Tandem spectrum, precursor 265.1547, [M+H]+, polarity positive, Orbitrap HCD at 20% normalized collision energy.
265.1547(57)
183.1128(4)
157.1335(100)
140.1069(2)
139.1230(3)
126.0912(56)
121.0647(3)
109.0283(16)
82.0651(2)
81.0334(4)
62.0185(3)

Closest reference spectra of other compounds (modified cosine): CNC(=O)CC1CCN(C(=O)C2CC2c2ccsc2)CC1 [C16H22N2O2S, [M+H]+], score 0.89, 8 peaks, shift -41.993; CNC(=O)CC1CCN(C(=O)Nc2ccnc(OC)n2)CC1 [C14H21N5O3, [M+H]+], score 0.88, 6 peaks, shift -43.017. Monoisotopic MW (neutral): 264.1474. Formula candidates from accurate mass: C14H20N2O3 (+0.1 ppm), C12H22F2N2S (+0.9 ppm), C7H20N8OS (-2.5 ppm), C8H21N6O2P (+4.0 ppm); 6 CHNOPSFCl formulas within 5 ppm. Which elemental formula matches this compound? C14H20N2O3. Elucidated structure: CNC(=O)CC1CCN(C(=O)Cc2ccoc2)CC1.
